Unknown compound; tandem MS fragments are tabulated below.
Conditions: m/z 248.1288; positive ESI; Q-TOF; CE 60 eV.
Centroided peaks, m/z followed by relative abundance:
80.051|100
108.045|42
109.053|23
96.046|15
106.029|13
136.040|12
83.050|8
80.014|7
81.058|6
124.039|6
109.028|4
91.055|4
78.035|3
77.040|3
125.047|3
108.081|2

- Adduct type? [M+H]+
- m/z 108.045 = C6H6NO+
- Which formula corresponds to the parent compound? C14H17NO3
- Ring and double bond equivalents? 7
- Substructure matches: amide, benzene ring
- Connectivity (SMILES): N(C(=O)C1CC1C)c1ccc2c(c1)OCCCO2
